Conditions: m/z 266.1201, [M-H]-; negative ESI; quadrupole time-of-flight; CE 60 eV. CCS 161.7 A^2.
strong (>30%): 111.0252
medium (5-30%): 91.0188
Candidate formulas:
C14H18FNO3 (+1.1 ppm), C9H19ClFN5O (+4.3 ppm), C7H15F2N7O2 (+6.9 ppm); 16 CHNOPSFCl formulas within 10 ppm
Molecular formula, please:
C14H18FNO3
Which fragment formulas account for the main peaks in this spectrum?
111.0252 C6H4FO-, 91.0188 C6H3O-
Which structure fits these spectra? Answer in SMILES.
O=C(O)C1CCCN(CCOc2ccccc2F)C1
Substance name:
1-[2-(2-fluorophenoxy)ethyl]piperidine-3-carboxylic acid
